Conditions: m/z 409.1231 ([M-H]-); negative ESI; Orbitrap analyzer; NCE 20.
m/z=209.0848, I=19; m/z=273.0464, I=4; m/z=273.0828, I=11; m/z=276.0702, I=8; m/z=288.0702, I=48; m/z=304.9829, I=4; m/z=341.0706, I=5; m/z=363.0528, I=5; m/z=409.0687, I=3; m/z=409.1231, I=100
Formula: C22H22N2O4S. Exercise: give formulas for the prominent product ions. 288.0702 C15H14NO3S-, 276.0702 C14H14NO3S-. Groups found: amide; methoxy; aniline nitrogen; sulfonamide; benzene ring. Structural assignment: COc1ccccc1N(C)S(=O)(=O)c1ccc(C(=O)NCc2ccccc2)cc1.
